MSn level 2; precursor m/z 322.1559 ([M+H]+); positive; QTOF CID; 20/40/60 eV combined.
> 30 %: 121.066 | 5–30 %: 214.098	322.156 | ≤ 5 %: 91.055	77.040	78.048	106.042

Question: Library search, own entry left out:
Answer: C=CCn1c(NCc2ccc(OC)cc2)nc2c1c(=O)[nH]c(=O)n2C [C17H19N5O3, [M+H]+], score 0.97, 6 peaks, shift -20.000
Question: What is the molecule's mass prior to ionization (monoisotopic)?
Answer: 321.1477
Question: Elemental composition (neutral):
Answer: C19H19N3O2
Question: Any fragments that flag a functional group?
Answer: 121.066 = methoxybenzyl; 91.055 = benzyl/tropylium; 77.040 = phenyl
Question: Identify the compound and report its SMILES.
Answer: COc1ccc(CNc2nccn(-c3cccc(C)c3)c2=O)cc1
